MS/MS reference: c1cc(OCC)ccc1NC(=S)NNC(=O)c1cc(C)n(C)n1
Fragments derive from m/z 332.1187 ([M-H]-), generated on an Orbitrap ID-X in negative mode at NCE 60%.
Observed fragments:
# Weak [≤ 5 %]
57.975 [CNS-], 95.061 [C5H7N2-], 135.067 [C6H7N4-], 161.071
# Medium [5–30 %]
57.009 [CHN2O-], 134.024, 153.077 [C6H9N4O-]
# Strong [> 30 %]
132.032, 163.062
